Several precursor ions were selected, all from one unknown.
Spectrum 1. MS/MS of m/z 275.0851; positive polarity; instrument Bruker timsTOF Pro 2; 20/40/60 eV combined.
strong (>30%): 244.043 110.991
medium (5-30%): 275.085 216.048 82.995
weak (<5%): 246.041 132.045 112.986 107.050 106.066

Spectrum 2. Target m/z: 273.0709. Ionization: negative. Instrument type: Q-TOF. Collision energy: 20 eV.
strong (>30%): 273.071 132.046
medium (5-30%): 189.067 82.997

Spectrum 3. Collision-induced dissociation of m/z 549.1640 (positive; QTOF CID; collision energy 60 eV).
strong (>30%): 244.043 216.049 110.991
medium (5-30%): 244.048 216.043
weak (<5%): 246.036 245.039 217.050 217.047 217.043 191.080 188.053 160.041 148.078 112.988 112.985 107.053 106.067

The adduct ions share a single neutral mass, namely 274.0778 from 275.0851 as [M+H]+, 274.0782 from 273.0709 as [M-H]-, 274.0784 from 549.1640 as [2M+H]+.
State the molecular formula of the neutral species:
C14H14N2O2S
Main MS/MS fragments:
from the [M+H]+ precursor, 244.043 C13H10NO2S+; 216.048 C12H10NOS+; 110.991 C5H3OS+; 106.066 C7H8N+; 82.995 C4H3S+
Structure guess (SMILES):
CNC(=O)Cc1ccc(NC(=O)c2cccs2)cc1
